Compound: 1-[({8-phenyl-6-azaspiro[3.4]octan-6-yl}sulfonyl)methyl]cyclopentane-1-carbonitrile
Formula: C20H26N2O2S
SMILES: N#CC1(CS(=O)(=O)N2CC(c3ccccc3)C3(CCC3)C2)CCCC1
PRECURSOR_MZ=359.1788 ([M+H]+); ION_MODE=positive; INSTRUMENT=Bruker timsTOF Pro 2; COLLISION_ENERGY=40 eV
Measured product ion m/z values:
81.0704 / 21.0 "C6H9+"
91.0547 / 69.5 "C7H7+"
95.0860 / 32.7 "C7H11+"
129.0702 / 90.0 "C10H9+"
143.0857 / 30.9 "C11H11+"
189.0697 / 27.2
201.0695 / 100.0 "C8H13N2O2S+"
359.1792 / 98.7 "C20H27N2O2S+"
